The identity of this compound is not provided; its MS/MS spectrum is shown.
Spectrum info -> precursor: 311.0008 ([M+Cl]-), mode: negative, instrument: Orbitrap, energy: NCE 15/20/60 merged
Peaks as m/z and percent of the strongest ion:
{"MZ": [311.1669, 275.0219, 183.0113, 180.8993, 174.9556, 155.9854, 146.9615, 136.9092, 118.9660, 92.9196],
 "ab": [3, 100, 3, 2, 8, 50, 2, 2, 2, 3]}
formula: C13H9ClN2O3
groups: amide; nitro; benzene ring; aryl chloride
smiles: c1ccccc1NC(=O)c1cc([N+](=O)[O-])ccc1Cl
